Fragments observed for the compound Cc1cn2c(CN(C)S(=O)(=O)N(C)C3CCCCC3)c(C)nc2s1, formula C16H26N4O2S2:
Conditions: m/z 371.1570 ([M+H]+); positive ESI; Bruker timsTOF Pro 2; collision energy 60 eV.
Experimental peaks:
strong (>30%): 151.0329 [C7H7N2S+] 165.0483 [C8H9N2S+] 166.0564 [C8H10N2S+] 194.0753 [C9H12N3S+]
medium (5-30%): 125.0279 139.0332 [C6H7N2S+] 153.0486 [C7H9N2S+] 180.0596 [C8H10N3S+]
weak (<5%): 124.0219 196.0910 [C9H14N3S+]
Ion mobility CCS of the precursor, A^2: 187.3
